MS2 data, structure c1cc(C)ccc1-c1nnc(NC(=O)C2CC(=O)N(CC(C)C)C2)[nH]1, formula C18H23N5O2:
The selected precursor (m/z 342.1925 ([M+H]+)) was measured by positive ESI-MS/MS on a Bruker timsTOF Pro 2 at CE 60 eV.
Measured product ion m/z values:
Mz 117.0577 Int 8 [C8H7N+]; Mz 133.0768 Int 15 [C8H9N2+]; Mz 158.0719 Int 9 [C9H8N3+]; Mz 175.0984 Int 100 [C9H11N4+]; Mz 185.0827 Int 12 [C10H9N4+]; Mz 187.0985 Int 18 [C10H11N4+]; Mz 201.0775 Int 12 [C10H9N4O+]; Mz 211.0989 Int 59 [C12H11N4+]
Ion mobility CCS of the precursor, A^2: 190.3
